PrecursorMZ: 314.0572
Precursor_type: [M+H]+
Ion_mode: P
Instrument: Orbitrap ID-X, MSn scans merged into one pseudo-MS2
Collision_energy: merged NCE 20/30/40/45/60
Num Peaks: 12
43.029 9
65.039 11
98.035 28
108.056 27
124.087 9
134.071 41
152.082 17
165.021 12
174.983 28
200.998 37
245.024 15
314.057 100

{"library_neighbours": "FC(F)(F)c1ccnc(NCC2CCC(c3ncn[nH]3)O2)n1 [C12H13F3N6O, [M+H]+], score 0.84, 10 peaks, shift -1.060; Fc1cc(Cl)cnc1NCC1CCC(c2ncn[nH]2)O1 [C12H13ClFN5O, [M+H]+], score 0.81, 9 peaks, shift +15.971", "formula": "C12H13Cl2N5O", "precursor_ion": "C12H14Cl2N5O+", "fragments": "200.998 C8H7Cl2N2+; 174.983 C6H5Cl2N2+; 134.071 C7H8N3+; 108.056 C5H6N3+; 98.035 C3H4N3O+", "smiles": "Clc1cnc(NCC2CCC(c3ncn[nH]3)O2)c(Cl)c1"}
